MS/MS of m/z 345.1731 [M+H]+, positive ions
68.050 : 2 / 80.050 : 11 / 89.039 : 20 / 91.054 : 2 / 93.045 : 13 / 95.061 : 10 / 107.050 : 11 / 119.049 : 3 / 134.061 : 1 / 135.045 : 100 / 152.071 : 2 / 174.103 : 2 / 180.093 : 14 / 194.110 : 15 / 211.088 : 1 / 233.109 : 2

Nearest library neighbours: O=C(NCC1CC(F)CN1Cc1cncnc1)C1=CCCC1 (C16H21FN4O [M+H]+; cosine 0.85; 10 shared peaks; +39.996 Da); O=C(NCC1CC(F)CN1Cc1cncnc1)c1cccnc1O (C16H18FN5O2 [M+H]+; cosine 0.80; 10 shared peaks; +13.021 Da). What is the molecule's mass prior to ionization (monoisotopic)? 344.1649. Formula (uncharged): C18H21FN4O2. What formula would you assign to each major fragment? 194.110 C10H13FN3+; 180.093 C9H11FN3+; 135.045 C8H7O2+; 119.049 C8H7O+; 95.061 C5H7N2+; 93.045 C5H5N2+; 89.039 C7H5+; 80.050 C5H6N+. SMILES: O=C(NCC1CC(F)CN1Cc1cncnc1)c1cccc(CO)c1. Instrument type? Bruker timsTOF Pro 2. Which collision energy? 40 eV. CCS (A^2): 182.8.
